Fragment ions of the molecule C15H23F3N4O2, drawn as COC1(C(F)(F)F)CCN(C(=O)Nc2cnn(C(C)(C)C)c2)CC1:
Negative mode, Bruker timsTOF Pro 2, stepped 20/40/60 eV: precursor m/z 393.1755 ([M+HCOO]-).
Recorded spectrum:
mass/charge	Abundance
108.020	6
110.045	2
130.048	28
295.137	4
347.170	100
